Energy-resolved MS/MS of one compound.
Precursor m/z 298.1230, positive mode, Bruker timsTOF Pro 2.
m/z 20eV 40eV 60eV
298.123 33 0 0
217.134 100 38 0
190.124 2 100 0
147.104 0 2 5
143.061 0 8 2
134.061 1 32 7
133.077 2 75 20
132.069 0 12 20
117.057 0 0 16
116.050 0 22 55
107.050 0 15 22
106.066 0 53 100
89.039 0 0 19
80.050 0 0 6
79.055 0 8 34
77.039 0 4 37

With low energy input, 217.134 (C13H17N2O+) is the prominent product ion; with high energy input, 106.066 (C7H8N+) is.
adduct	[M+H]+
formula	C13H19N3O3S
smiles	CC(C)(C)C(=O)Nc1ccc2c(c1)N(S(N)(=O)=O)CC2
